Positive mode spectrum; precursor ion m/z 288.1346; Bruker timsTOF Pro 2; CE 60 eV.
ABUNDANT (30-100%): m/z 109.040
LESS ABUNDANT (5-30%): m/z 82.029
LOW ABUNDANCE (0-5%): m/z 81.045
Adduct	[M+H]+
Neutral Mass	287.1270
Formula	C15H17N3O3
Fragments	109.040 C5H5N2O+, 82.029 C4H4NO+, 81.045 C4H5N2+
Groups	ester, amide, methoxy, benzene ring, pyrazole
Smiles	COC(=O)C(Cc1ccccc1)NC(=O)c1cnn(C)c1
